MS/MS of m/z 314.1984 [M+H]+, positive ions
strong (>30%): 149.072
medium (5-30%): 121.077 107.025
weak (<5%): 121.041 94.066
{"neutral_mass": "313.1903", "formula": "C17H23N5O", "fragments": "149.072 C8H9N2O+; 121.077 C7H9N2+; 107.025 C5H3N2O+; 94.066 C6H8N+", "smiles": "Cc1cnn(C2CCCN(C(=O)c3cn4c(n3)CCCC4)C2)c1", "name": "1-{5H,6H,7H,8H-imidazo[1,2-a]pyridine-2-carbonyl}-3-(4-methyl-1H-pyrazol-1-yl)piperidine", "instrument": "Bruker timsTOF Pro 2", "collision_energy": "60 eV", "ccs": "175.9"}
